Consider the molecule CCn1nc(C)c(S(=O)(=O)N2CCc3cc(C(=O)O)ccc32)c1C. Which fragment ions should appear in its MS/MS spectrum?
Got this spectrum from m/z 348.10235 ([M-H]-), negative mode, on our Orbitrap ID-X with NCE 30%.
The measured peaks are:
#1 161.04765 -> I=100.0
#2 187.05405 -> I=34.3
#3 304.11229 -> I=15.8
#4 160.03982 -> I=9.6
#5 348.10243 -> I=4.9
#6 186.04618 -> I=4.8
#7 132.04485 -> I=4.2
#8 133.05292 -> I=3.0
#9 171.05904 -> I=2.9
#10 158.01526 -> I=2.4
#11 116.05059 -> I=2.2
